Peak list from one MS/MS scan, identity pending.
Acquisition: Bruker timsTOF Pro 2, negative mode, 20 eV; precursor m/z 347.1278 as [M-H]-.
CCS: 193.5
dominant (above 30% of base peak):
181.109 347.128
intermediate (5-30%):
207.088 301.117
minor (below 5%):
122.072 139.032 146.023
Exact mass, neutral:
348.1353
What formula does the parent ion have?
C17H20ClN4O2-
m/z 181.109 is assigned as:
C8H13N4O-
What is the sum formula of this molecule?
C17H21ClN4O2
Unsaturation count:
9
Molecular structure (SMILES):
C(NC(=O)Cc1c(C)cccc1Cl)C1CCOC1c1nnc(C)[nH]1
